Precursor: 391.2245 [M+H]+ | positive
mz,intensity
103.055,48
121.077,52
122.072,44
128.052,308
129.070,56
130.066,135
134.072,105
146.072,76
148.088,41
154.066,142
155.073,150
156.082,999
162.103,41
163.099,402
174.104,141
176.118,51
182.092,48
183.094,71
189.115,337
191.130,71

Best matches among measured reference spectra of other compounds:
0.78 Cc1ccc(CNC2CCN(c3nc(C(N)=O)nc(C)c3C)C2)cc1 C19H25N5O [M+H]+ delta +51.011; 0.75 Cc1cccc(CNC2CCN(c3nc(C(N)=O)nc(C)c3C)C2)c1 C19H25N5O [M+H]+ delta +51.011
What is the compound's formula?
C22H26N6O
Structure, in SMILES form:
Cc1nc(C(N)=O)nc(N2CCC(NC(C)c3nccc4ccccc34)C2)c1C
Instrument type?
Bruker timsTOF Pro 2
Collision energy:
60 eV
CCS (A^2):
195.7
